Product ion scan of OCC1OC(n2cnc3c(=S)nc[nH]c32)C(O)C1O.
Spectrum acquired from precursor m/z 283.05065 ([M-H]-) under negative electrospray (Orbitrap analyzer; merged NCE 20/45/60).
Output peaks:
s (above 30% of base peak): 151.00826; 283.04951
m (5-30%): 57.97527; 92.02512; 123.99726
